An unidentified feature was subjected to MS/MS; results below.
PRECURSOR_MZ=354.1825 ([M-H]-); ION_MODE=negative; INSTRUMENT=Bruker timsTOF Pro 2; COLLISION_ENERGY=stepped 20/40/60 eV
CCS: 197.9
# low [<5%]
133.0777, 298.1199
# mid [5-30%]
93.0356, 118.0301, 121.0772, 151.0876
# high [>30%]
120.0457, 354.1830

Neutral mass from [M-H]-: 354.1825 + 1.0073 = 355.1898 Da.
The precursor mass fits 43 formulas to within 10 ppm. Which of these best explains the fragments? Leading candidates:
C20H25N3O3 +0.5 ppm, 100%
C13H25N9OS -1.4 ppm, 100%
C15H26ClN7O +2.9 ppm, 100%
C14H26N7O2P +3.4 ppm, 100%
Rather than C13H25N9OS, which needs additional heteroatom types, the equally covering C20H25N3O3 is selected (+0.5 ppm, RDBE 10).
Identify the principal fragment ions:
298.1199 C16H16N3O3-, loss of C4H8
151.0876 C8H11N2O-, loss of C12H13NO2
133.0777 C8H9N2-, loss of C12H15NO3
121.0772 C7H9N2-, loss of C13H15NO3
120.0457 C7H6NO-, loss of C13H18N2O2
118.0301 C7H4NO-, loss of C13H20N2O2
93.0356 C6H5O-, loss of C14H19N3O2
Taken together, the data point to C1(c2n[nH]cc2C(=O)NC2CC(C)(C)Oc3ccccc32)CCOCC1 (C20H25N3O3).
